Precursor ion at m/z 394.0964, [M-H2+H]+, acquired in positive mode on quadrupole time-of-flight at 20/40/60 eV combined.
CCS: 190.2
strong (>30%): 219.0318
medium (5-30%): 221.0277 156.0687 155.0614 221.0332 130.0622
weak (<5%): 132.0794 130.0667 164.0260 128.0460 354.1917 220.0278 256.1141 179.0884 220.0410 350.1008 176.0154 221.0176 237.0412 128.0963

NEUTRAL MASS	395.1037
FORMULA	C21H18ClN3O3
SMILES	Cc1cc(C(=O)N2Cc3ccccc3CC2C(=O)O)nn1-c1ccccc1Cl
